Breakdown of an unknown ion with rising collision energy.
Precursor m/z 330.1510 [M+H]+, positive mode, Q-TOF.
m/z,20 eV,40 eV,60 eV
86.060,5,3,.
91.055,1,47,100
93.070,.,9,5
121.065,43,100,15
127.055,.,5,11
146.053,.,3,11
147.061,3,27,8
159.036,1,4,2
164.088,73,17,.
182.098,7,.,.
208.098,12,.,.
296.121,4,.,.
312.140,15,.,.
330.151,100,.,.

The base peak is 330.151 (C19H21FNO3+) when the collision energy is low and 91.055 (C7H7+) when it is high.
1. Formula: C19H20FNO3
2. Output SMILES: COc1ccccc1CC(=O)N1CC(O)CC1c1ccc(F)cc1
